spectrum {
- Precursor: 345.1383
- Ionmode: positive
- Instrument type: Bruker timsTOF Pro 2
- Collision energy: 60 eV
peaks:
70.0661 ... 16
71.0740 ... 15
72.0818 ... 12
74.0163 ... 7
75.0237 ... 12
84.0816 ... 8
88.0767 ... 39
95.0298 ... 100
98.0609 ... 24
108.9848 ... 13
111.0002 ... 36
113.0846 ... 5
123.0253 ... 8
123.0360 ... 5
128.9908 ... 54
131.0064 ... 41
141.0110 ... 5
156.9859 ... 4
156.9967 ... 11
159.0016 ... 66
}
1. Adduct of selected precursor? [M+H]+
2. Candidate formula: C16H22ClFN2O3
3. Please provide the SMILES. CC(C)(CNC(=O)COc1c(F)cccc1Cl)N1CCOCC1
